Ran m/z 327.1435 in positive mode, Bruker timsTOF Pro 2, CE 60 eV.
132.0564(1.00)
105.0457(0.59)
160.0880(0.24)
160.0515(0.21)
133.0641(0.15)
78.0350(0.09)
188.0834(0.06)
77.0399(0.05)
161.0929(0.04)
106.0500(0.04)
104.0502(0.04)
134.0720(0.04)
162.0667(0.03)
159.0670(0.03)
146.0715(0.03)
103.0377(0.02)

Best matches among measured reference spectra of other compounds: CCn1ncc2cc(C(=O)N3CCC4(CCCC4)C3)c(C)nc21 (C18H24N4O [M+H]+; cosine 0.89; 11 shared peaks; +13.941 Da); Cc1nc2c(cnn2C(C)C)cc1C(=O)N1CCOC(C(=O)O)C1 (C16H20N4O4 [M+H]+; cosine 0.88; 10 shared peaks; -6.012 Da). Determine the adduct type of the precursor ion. [M+H]+. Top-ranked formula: C15H17F3N4O. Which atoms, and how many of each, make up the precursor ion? C15H18F3N4O+. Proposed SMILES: FC(F)(F)C1(CNC(=O)c2cc3cnn(CC)c3nc2C)CC1.
